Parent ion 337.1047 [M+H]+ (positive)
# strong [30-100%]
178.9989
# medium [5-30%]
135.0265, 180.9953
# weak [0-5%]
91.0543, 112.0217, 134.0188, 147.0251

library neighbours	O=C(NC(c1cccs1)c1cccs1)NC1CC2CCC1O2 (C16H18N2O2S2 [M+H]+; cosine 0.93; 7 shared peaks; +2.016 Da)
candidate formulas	C24H16S (+0.5 ppm), C16H20N2O2S2 (+2.4 ppm), C14H22FO4PS (+4.1 ppm); 92 CHNOPSFCl formulas within 10 ppm
formula	C16H20N2O2S2
precursor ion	C16H21N2O2S2+
smiles	O=C(NCCC1CCCO1)NC(c1cccs1)c1cccs1
instrument	Bruker timsTOF Pro 2
collision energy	stepped 20/40/60 eV
ccs	176.1
